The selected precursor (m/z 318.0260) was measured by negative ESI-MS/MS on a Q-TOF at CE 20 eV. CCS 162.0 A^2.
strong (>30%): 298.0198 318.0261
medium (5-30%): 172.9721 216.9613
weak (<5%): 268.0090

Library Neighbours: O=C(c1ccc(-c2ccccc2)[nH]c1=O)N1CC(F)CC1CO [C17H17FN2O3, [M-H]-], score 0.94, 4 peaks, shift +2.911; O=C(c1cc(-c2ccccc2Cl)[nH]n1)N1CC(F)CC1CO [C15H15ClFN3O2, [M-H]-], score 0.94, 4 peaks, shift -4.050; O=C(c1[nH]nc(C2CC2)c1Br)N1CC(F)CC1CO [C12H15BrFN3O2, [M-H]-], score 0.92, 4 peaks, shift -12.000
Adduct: [M-H]-
Formula: C11H15BrFN3O2
Precursor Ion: C11H14BrFN3O2-
Neutral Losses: FH (hydrogen fluoride) to 298.0198
Rdbe: 5
Name: [(2S,4S)-1-(4-bromo-3-ethyl-1H-pyrazole-5-carbonyl)-4-fluoropyrrolidin-2-yl]methanol
Smiles: CCc1n[nH]c(C(=O)N2CC(F)CC2CO)c1Br
